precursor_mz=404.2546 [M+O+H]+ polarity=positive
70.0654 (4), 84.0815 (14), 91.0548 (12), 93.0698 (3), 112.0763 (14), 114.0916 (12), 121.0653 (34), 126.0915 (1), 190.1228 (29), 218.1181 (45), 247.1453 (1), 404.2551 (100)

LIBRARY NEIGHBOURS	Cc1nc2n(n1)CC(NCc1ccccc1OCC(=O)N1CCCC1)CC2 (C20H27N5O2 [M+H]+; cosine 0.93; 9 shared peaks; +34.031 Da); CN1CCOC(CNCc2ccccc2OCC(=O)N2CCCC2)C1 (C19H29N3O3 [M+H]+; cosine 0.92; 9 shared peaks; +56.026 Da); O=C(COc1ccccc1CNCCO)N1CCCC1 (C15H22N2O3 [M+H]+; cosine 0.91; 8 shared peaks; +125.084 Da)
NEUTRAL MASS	387.2522
CANDIDATE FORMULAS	C22H33N3O3 (+0.6 ppm), C20H30FN7 (-5.8 ppm), C20H32F3N3O (+6.9 ppm), C11H33N9O6 (-7.7 ppm); 31 CHNOPSFCl formulas within 10 ppm
FORMULA	C22H33N3O3
FRAGMENTS	218.1181 C13H16NO2+; 190.1228 C12H16NO+; 121.0653 C8H9O+; 112.0763 C6H10NO+; 84.0815 C5H10N+
SMILES	CC1C(N2CCOCC2)CCN1Cc1ccccc1OCC(=O)N1CCCC1
NAME	2-(2-{[(2R,3R)-2-methyl-3-(morpholin-4-yl)pyrrolidin-1-yl]methyl}phenoxy)-1-(pyrrolidin-1-yl)ethan-1-one
INSTRUMENT	Bruker timsTOF Pro 2
COLLISION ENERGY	20/40/60 eV combined
CCS	199.7
